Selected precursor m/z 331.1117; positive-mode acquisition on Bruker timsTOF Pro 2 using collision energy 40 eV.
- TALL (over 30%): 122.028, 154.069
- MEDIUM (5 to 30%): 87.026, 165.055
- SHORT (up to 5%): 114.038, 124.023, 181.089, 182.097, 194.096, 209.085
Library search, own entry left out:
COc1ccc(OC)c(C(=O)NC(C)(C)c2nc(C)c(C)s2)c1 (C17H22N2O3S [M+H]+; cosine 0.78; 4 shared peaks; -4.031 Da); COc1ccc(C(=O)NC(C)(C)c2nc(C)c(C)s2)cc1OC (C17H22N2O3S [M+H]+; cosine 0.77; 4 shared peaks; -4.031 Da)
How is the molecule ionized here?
[M+H]+
Neutral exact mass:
330.1038
Possible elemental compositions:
C17H18N2O3S (+1.8 ppm), C14H16F6O2 (-3.1 ppm), C14H20Cl2N4O (+9.1 ppm); 74 CHNOPSFCl formulas within 10 ppm
Q: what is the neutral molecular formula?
C17H18N2O3S
Which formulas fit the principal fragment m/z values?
122.028 C3H8NO2S+
Elucidated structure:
N(C)(CC(=O)Nc1ccc2c(c1)Cc1ccccc1-2)S(C)(=O)=O
